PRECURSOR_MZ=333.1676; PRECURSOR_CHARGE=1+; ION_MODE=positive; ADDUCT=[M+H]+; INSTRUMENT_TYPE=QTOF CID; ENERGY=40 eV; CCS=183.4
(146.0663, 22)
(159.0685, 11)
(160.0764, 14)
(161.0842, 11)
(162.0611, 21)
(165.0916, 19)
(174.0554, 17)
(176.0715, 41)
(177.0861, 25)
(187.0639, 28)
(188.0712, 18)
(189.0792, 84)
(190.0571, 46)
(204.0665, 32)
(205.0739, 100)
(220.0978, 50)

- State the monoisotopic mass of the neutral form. 332.1597
- Formula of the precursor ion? C15H21N6O3+
- m/z 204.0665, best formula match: C11H10NO3+
- Neutral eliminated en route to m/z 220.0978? C3H7N5
- What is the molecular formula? C15H20N6O3
- What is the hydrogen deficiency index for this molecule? 9
- What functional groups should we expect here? methoxy; urea; benzene ring
- Propose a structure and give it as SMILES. COc1cc2c(cc1OC)CN(C(=O)NCc1nnn(C)n1)CC2
